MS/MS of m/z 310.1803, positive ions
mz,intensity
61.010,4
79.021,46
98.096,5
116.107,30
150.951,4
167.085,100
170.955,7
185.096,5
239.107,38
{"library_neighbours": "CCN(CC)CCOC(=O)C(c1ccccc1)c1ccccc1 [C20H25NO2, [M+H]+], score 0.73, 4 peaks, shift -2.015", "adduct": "[M+H-H2O]+", "neutral_mass": "327.1834", "formula": "C20H25NO3", "fragments": "239.107 C16H15O2+; 185.096 C13H13O+; 167.085 C13H11+; 116.107 C6H14NO+; 98.096 C6H12N+", "class": "Benzenoids > Benzene and substituted derivatives > Diphenylmethanes", "smiles": "OC(C(=O)OCCN(CC)CC)(c1ccccc1)c1ccccc1", "name": "Benactyzine", "instrument": "Orbitrap ID-X", "collision_energy": "NCE 30"}
